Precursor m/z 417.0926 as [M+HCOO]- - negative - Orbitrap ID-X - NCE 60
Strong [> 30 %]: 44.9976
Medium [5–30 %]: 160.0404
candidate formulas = C19H17FN2O3S (0.0 ppm), C11H19ClF2N6O2S (-0.8 ppm), C13H18FN6O2PS (+2.8 ppm); 77 CHNOPSFCl formulas within 5 ppm
formula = C19H17FN2O3S
fragments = 160.0404 C9H6NO2-
smiles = COc1cccc(CNC(=O)CSc2ncc(-c3ccc(F)cc3)o2)c1
